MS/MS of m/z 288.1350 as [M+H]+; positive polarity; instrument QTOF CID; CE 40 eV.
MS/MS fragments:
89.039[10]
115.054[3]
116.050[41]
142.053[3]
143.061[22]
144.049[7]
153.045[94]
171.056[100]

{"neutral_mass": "287.1270", "fragments": "171.056 C10H7N2O+; 153.045 C10H5N2+; 143.061 C9H7N2+; 116.050 C8H6N+; 89.039 C7H5+", "formula": "C15H17N3O3", "groups": "amide; alcohol; benzene ring; morpholine; pyrazole", "smiles": "O=C(c1ccccc1-c1cn[nH]c1)N1CCOC(CO)C1"}
